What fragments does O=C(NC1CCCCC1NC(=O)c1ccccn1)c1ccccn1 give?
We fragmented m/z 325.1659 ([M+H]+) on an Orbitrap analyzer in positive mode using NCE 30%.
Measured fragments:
# above 30% of base peak
123.055 203.118
# 5-30%
81.069 124.039 185.107 202.134 325.166
# below 5%
98.096 307.155
